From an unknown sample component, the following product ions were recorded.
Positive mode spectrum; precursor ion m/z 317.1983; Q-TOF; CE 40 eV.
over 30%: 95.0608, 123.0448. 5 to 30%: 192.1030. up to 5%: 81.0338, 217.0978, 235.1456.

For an [M+H]+ ion, the uncharged species has mass 317.1983 - 1.0073 = 316.1910 Da.
Candidates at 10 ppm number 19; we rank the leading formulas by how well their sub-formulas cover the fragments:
C14H25FN4O3 -0.1 ppm, 100%
C10H24N10S +1.3 ppm, 100%
C17H24N4O2 +3.5 ppm, 100%
C12H25ClN8 +6.2 ppm, 100%
C15H29N2O3P -1.8 ppm, 92%
Fragment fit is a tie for C17H24N4O2 and C10H24N10S. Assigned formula C17H24N4O2 (+3.5 ppm, RDBE 8).
Fragment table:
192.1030 C11H14NO2+, loss of C6H11N3
123.0448 C7H7O2+, loss of C10H18N4
95.0608 C5H7N2+, loss of C12H18N2O2
Cleavage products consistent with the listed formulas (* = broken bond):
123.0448 *C(=O)c1cc(C)oc1C
95.0608 *Cc1nccn1C
On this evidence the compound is 2,5-dimethyl-N-{1-[(1-methyl-1H-imidazol-2-yl)methyl]piperidin-4-yl}furan-3-carboxamide (C17H24N4O2), SMILES C1CN(Cc2nccn2C)CCC1NC(=O)c1cc(C)oc1C.
